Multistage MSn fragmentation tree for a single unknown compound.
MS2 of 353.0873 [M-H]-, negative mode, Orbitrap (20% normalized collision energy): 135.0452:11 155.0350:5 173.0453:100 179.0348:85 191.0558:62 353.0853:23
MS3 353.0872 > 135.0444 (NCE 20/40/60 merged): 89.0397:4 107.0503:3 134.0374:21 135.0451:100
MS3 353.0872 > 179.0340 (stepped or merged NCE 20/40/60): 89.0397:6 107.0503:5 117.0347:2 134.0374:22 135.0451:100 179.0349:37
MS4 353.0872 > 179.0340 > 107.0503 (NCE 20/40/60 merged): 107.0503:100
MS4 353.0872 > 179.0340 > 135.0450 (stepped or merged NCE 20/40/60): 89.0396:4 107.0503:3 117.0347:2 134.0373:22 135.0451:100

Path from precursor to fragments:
C16H17O9- -(C8H10O7)-> C8H7O2-
C16H17O9- -(C7H10O5)-> C9H7O4- -(C2O3)-> C7H7O-
C16H17O9- -(C7H10O5)-> C9H7O4- -(CO2)-> C8H7O2-
Q: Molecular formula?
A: C16H18O9
Q: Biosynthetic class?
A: Shikimates and Phenylpropanoids; Phenylpropanoids (C6-C3)
Q: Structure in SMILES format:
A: O=C(C=Cc1ccc(O)c(O)c1)OC1C(O)CC(O)(C(=O)O)CC1O
